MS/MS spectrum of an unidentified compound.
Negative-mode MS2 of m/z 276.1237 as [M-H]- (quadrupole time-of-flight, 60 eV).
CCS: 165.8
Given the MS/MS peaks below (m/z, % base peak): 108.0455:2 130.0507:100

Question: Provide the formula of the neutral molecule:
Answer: C15H19NO4
Question: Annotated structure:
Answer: CC(CC(=O)N1CCOC(C(=O)O)C1)c1ccccc1
